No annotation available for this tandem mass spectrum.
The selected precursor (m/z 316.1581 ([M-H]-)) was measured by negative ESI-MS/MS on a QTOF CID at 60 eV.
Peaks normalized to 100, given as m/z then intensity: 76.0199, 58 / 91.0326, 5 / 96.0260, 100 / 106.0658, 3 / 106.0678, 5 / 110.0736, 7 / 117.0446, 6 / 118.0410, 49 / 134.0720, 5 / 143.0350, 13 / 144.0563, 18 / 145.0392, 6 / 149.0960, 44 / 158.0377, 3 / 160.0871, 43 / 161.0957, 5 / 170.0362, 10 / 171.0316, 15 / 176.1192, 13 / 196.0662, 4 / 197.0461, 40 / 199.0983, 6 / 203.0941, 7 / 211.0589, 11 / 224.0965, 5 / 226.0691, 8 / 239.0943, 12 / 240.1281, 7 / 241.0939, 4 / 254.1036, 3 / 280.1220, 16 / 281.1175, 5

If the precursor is [M-H]-, then M = 316.1581 + 1.0073 = 317.1654 Da.
25 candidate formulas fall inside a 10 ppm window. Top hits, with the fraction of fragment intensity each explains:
C16H20FN5O +0.6 ppm, 94%
C13H21F2N5O2 -3.0 ppm, 74%
C14H25FN3O2P -4.6 ppm, 88%
C15H24FNO5 +4.8 ppm, 76%
Best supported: C16H20FN5O, mass error +0.6 ppm, RDBE 9.
Product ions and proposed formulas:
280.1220 C15H14N5O-, loss of CH5F
176.1192 C10H14N3-, loss of C6H5FN2O
160.0871 C9H10N3-, loss of C7H9FN2O
118.0410 C6H4N3-, loss of C10H15FN2O
96.0260 C5H3FN-, loss of C11H16N4O
Final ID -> CC(C)c1nc(C2CCCCN2C(=O)c2ccncc2F)n[nH]1 | C16H20FN5O
